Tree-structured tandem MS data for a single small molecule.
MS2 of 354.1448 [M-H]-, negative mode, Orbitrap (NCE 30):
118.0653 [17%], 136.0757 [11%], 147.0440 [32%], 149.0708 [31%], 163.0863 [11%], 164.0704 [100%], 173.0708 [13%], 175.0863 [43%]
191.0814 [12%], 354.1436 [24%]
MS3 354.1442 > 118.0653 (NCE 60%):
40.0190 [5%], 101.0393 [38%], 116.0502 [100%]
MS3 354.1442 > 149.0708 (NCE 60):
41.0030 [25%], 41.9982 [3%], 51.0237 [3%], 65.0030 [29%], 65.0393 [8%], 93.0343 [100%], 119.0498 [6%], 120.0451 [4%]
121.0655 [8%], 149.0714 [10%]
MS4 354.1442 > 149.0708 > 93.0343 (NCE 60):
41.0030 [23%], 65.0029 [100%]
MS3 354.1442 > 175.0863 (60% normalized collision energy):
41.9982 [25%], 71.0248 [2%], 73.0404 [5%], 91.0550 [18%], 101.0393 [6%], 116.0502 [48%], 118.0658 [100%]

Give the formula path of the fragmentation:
C19H20N3O4- -(C11H12N2O4)-> C8H8N-
1. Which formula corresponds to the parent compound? C19H21N3O4
2. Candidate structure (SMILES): C1CCc2nn(CC(=O)NC(Cc3ccccc3)C(=O)O)c(=O)cc2C1
